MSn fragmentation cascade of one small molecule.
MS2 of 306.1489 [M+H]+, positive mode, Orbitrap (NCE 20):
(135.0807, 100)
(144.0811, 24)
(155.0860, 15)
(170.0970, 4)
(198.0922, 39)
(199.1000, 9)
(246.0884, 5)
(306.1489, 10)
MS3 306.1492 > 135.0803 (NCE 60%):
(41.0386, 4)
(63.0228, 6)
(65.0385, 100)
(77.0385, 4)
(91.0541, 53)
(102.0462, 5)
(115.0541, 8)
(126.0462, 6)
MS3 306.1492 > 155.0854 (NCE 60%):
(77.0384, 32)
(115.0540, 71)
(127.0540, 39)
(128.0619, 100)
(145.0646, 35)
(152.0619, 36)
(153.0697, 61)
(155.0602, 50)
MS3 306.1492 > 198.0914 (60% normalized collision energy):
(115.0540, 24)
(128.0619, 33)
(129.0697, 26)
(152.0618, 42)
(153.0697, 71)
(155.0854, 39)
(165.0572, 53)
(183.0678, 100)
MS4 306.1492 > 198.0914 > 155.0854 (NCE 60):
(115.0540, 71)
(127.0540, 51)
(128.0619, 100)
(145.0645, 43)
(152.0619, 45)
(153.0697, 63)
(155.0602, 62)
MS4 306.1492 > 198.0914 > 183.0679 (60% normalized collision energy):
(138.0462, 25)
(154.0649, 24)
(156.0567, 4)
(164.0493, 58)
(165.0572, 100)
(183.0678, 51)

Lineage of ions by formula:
C20H20NO2+ -(C11H9NO)-> C9H11O+
C20H20NO2+ -(C7H8O)-> C13H12NO+ -(CHNO)-> C12H11+
C20H20NO2+ -(C7H8O)-> C13H12NO+ -(CH3)-> C12H9NO+
Formula: C20H19NO2. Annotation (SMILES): Cc1ccc(OC(C)C(=O)Nc2cccc3ccccc23)cc1.
